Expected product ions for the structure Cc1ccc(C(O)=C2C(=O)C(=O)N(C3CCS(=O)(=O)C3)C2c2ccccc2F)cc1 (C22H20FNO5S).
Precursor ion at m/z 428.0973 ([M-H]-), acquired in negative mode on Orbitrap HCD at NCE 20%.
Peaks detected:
219.0798:3%
239.0859:13%
262.0853:14%
267.0806:3%
290.0801:7%
310.0863:10%
428.0948:100%
